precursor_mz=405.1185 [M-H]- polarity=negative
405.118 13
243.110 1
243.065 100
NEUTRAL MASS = 406.1264
FORMULA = C20H22O9
PRECURSOR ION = C20H21O9-
FRAGMENTS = 243.065 C14H11O4-
NEUTRAL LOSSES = C6H10O5 (an anhydrohexose) to 243.065
CLASS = Phenylpropanoids and polyketides > Stilbenes > Stilbene glycosides
GROUPS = phenol; alcohol; glycoside; benzene ring
SMILES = OCC1OC(Oc2c(O)cc(O)cc2C=Cc2ccc(O)cc2)C(O)C(O)C1O
INSTRUMENT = Orbitrap ID-X
COLLISION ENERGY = NCE 20%
